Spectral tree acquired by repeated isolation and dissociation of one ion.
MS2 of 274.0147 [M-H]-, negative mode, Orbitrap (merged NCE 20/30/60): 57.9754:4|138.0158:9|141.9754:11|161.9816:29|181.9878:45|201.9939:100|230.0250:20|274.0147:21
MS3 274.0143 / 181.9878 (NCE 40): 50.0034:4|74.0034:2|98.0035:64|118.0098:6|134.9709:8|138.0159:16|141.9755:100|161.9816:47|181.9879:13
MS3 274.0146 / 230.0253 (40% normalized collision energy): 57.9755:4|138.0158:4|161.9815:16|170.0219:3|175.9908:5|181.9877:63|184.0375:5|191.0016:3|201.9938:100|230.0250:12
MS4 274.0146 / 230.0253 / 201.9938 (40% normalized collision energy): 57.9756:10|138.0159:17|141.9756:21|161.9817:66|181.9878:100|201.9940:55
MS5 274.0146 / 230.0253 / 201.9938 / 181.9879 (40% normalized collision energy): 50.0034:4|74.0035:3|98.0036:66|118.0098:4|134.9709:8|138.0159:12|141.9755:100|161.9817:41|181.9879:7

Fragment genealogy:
C11H7F3NO2S-, minus C3H5FO2 gives C8H2F2NS-
C11H7F3NO2S-, minus CO2 gives C10H7F3NS-, minus C2H4 gives C8H3F3NS-, minus FH gives C8H2F2NS-
Composition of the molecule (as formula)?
C11H8F3NO2S
Structure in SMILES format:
OC(=O)CCc1nc2cc(C(F)(F)F)ccc2s1
